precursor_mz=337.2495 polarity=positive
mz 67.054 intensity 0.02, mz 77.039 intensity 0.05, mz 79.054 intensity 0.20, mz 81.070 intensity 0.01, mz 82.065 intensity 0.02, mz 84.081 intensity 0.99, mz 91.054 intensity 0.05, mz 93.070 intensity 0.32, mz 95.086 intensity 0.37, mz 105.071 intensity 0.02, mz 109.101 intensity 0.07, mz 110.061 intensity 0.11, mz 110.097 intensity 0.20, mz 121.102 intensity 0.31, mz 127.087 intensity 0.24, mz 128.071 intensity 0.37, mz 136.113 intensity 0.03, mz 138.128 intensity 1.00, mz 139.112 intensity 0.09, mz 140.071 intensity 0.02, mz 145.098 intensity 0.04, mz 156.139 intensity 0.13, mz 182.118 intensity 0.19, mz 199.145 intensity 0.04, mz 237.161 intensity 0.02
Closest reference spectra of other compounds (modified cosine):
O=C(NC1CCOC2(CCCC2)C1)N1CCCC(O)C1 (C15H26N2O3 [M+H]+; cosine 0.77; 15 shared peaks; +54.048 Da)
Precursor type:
[M+H]+
Neutral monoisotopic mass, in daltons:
336.2413
Candidate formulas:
C16H33FN2O4 (-0.6 ppm), C19H32N2O3 (+2.8 ppm), C19H32F4 (-5.3 ppm), C24H32O (-9.2 ppm); 15 CHNOPSFCl formulas within 10 ppm
So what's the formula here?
C19H32N2O3
Peak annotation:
138.128 C9H16N+; 128.071 C6H10NO2+; 84.081 C5H10N+
Degrees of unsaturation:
5
Connectivity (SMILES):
C1CCC2(C1)CC(NC(=O)N1CCC(OC3CCC3)CC1)CCO2
Which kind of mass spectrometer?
Bruker timsTOF Pro 2
Collision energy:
40 eV
CCS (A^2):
188.9
